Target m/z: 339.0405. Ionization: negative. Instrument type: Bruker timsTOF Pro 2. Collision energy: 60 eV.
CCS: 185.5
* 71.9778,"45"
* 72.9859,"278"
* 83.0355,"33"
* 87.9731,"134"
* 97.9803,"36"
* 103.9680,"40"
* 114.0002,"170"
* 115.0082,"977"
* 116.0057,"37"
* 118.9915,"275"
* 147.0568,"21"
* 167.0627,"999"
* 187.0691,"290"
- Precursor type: [M-H]-
- Formula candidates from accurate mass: C16H12F3O3P (+0.5 ppm), C10H14F2N4O3S2 (+0.7 ppm), C7H19Cl2FN6S2 (+1.2 ppm), C15H17ClN2OS2 (+2.0 ppm), C17H18Cl2OS (+6.6 ppm); 129 CHNOPSFCl formulas within 10 ppm
- MolecularFormula: C10H14F2N4O3S2
- Neutral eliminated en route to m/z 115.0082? C8H10F2O3S
- Translate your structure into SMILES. CS(=O)(=O)Nc1nnc(NC(=O)C2CCCC(F)(F)C2)s1
